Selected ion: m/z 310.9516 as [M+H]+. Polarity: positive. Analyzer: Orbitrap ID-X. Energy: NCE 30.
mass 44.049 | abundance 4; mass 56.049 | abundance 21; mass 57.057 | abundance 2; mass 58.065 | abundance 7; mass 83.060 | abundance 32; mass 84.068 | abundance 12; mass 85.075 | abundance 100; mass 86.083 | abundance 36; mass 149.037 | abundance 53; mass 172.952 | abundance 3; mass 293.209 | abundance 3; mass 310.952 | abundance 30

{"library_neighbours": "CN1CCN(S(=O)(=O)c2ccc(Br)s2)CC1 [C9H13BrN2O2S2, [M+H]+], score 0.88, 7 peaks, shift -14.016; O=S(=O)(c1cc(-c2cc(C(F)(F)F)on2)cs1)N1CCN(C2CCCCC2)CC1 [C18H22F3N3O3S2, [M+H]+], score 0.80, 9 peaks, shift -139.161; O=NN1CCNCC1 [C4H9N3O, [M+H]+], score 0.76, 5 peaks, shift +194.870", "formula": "C8H11BrN2O2S2", "precursor_ion": "C8H12BrN2O2S2+", "fragments": "149.037 C4H9N2O2S+; 86.083 C4H10N2+; 85.075 C4H9N2+; 84.068 C4H8N2+; 83.060 C4H7N2+; 58.065 C3H8N+; 56.049 C3H6N+; 44.049 C2H6N+", "smiles": "S(=O)(=O)(c1ccc(Br)s1)N1CCNCC1"}
